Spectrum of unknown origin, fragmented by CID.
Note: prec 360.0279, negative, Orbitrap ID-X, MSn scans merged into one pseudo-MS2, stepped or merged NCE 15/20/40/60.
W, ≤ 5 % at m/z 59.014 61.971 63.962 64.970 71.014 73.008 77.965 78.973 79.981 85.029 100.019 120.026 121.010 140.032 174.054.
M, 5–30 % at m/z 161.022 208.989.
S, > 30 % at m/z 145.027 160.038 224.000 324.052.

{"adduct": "[M+Cl]-", "formula": "C12H14F3NO4S", "smiles": "O=S(=O)(NCC1(O)CCOC1)c1ccc(C(F)(F)F)cc1"}
